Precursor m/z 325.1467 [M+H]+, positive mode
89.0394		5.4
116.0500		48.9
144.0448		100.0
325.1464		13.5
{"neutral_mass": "324.1386", "formula": "C18H17FN4O", "fragments": "144.0448 C9H6NO+, 116.0500 C8H6N+", "smiles": "c1c(C(=O)NC2CCN(c3ncccc3F)C2)ccc2[nH]ccc12", "instrument": "Bruker timsTOF Pro 2", "collision_energy": "20/40/60 eV combined", "ccs": "177.1"}
